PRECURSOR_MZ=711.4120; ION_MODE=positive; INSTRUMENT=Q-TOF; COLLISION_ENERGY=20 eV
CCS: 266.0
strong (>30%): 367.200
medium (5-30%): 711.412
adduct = [2M+Na]+
formula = C20H28N2O3
precursor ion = C40H56N4NaO6+
fragments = 367.200 C20H28N2NaO3+
